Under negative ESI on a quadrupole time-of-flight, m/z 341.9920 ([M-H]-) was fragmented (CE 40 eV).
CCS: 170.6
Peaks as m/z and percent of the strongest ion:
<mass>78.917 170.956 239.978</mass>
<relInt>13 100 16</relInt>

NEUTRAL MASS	342.9990
FRAGMENTS	239.978 C8H7BrN3O-, 170.956 C5H4BrN2-, 78.917 Br-
DIAGNOSTIC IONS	78.917 = bromide
FORMULA	C12H14BrN3O2S
SMILES	C(=O)(CC)N1CSCC1C(=O)Nc1ccc(Br)cn1
